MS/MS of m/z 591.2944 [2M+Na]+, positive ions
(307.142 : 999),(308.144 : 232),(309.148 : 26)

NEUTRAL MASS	284.1525
FORMULA	C17H20N2O2
PRECURSOR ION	C34H40N4NaO4+
FRAGMENTS	307.142 C17H20N2NaO2+
RDBE	9
INSTRUMENT	Bruker timsTOF Pro 2
COLLISION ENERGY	20/40/60 eV combined
CCS	235.9
